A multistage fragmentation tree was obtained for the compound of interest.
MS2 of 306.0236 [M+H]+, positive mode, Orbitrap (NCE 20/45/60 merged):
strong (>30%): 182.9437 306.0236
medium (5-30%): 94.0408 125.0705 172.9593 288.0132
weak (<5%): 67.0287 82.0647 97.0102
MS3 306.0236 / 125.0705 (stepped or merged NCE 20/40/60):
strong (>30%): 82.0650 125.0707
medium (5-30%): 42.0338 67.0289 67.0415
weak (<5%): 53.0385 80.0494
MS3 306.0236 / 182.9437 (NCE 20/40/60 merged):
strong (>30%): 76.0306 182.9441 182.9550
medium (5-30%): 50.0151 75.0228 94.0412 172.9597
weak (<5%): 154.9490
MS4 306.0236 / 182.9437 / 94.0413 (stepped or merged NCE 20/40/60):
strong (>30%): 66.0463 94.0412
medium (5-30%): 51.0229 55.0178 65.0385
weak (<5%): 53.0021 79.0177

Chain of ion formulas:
C13H13BrN3O+, minus C6H9N3 gives C7H4BrO+
Chemical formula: C13H12BrN3O
Assigned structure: Cc1cc(C)nc(NC(=O)c2ccccc2Br)n1
